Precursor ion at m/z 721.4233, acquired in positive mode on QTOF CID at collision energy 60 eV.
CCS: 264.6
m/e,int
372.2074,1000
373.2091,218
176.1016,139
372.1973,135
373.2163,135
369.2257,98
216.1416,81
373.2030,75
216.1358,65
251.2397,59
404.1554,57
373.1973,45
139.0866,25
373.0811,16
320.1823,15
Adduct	[2M+Na]+
Formula	C19H28FN3O2
Fragments	216.1358 C12H19NNaO+
Smiles	CCCCC(=O)N1CCC(CN(C)C(C(N)=O)c2ccc(F)cc2)C1
